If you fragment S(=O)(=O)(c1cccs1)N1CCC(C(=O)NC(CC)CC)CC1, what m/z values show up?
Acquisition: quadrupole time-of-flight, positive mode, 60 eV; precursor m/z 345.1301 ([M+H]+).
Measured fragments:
1) (70.9949, 0.04)
2) (72.0445, 0.03) [C3H6NO+]
3) (82.0651, 0.15) [C5H8N+]
4) (82.9951, 0.22) [C4H3S+]
5) (84.0810, 0.03) [C5H10N+]
6) (98.9901, 0.51)
7) (146.9575, 1.00) [C4H3O2S2+]
8) (148.9533, 0.10)
Collision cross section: 177.3
